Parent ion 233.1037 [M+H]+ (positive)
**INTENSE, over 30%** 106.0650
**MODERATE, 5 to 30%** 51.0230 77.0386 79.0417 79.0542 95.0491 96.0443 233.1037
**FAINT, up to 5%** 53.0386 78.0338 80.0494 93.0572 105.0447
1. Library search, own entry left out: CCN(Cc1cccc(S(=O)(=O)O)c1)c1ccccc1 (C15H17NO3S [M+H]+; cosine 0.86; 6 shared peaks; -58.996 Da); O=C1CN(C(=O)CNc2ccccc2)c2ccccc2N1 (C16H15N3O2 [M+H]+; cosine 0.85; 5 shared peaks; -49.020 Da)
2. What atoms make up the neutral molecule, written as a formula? C11H12N4O2
3. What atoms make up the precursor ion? C11H13N4O2+
4. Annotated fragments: 106.0650 C7H8N+; 79.0417 C5H5N+; 77.0386 C6H5+
5. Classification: Organoheterocyclic compounds > Azoles > Imidazoles
6. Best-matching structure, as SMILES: Cc1ncc([N+](=O)[O-])n1CCc1ccncc1
7. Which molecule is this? Panidazole
8. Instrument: Orbitrap ID-X, MSn scans merged into one pseudo-MS2
9. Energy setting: NCE 20/30/40/60 merged
